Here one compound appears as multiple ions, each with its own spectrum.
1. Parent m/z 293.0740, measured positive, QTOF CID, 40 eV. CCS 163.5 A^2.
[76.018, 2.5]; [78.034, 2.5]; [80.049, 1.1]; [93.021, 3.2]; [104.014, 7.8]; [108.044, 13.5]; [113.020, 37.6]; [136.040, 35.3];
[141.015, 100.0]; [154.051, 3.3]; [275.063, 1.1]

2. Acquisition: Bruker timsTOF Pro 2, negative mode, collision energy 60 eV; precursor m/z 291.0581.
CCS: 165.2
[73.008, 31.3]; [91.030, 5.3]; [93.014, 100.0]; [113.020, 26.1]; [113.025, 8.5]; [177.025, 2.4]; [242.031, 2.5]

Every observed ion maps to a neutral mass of 292.0667 from 293.0740 as [M+H]+; 292.0654 from 291.0581 as [M-H]-.
{"formula": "C14H10F2N2O3", "fragments": "from the [M-H]- precursor, 113.020 C6H3F2-, 93.014 C6H2F-, 91.030 C5H3N2-, 73.008 C6H-", "smiles": "COC(=O)c1ccnc(NC(=O)c2ccc(F)c(F)c2)c1", "name": "methyl 2-(3,4-difluorobenzamido)pyridine-4-carboxylate"}
